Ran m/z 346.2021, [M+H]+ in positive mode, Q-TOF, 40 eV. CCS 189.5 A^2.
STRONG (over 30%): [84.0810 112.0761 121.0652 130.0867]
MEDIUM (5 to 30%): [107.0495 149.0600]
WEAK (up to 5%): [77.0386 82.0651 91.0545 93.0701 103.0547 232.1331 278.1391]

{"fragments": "130.0867 C6H12NO2+, 121.0652 C8H9O+, 112.0761 C6H10NO+, 107.0495 C7H7O+, 84.0810 C5H10N+", "formula": "C20H27NO4", "name": "1-{3-[3-(cyclopentyloxy)phenyl]propanoyl}-3-methylpyrrolidine-3-carboxylic acid", "smiles": "C1N(C(=O)CCc2cccc(OC3CCCC3)c2)CCC1(C)C(=O)O"}
